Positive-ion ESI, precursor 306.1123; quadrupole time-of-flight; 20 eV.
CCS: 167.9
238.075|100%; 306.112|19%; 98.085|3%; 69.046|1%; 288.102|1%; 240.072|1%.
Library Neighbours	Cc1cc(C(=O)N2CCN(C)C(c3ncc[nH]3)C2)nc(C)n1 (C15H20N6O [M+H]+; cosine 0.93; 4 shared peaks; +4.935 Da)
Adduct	[M+H]+
Candidate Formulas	C10H17FN5O3P (-0.9 ppm), C6H18Cl2FN9 (+1.3 ppm), C7H15F4N7S (+1.5 ppm), C14H16ClN5O (+2.2 ppm); 48 CHNOPSFCl formulas within 10 ppm
Formula	C14H16ClN5O
Smiles	CN1CCN(C(=O)c2ccc(Cl)cn2)CC1c1ncc[nH]1
